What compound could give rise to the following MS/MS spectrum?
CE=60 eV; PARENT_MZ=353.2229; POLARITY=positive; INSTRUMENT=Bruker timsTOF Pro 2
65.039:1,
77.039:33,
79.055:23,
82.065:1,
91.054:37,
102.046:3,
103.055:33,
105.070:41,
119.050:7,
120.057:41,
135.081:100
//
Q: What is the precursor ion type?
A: [M+H]+
Q: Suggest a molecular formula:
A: C22H28N2O2
Q: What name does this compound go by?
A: N-{1-[(3-methoxy-4-methylphenyl)methyl]piperidin-4-yl}-2-methylbenzamide
Q: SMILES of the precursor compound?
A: COc1cc(CN2CCC(NC(=O)c3ccccc3C)CC2)ccc1C
